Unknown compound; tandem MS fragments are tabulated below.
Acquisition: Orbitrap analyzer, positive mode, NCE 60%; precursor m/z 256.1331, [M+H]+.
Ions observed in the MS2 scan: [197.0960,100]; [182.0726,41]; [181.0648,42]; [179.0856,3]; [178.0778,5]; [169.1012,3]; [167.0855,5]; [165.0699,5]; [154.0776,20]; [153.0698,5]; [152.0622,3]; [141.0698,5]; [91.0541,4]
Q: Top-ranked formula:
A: C16H17NO2
Q: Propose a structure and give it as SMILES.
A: COC(=O)CC(N)c1ccc(-c2ccccc2)cc1
